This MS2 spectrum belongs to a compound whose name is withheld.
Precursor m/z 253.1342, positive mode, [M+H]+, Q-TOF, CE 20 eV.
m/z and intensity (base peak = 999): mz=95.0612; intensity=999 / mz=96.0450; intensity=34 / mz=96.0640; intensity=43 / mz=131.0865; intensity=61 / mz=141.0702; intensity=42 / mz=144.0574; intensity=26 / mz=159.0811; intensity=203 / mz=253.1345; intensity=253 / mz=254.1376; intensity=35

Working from [M+H]+: M = 253.1342 - 1.0073 = 252.1269 Da.
13 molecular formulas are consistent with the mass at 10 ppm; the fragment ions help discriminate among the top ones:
C8H18ClFN6 +1.5 ppm, 14%
C13H17FN2O2 -1.9 ppm, 18%
C16H16N2O +2.6 ppm, 21%
C14H21O2P -3.9 ppm, 16%
C6H14F2N8O +4.2 ppm, 21%
Fragment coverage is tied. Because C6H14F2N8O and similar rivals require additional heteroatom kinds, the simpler C16H16N2O is chosen (+2.6 ppm; RDBE 10).
Peak-by-peak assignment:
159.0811 C11H11O+, loss of C5H6N2
141.0702 C11H9+, loss of C5H8N2O
131.0865 C10H11+, loss of C6H6N2O
96.0450 C5H6NO+, loss of C11H11N
95.0612 C5H7N2+, loss of C11H10O
Putative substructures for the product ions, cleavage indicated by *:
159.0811 *C(=O)C1C(C)C1c1ccccc1
131.0865 *C1C(C)C1c1ccccc1
96.0450 *NC(=O)C1C(*)C1C
95.0612 *Nc1ccncc1
Verdict: 2-methyl-3-phenyl-N-(pyridin-4-yl)cyclopropane-1-carboxamide, formula C16H16N2O, SMILES CC1C(C(=O)Nc2ccncc2)C1c1ccccc1.
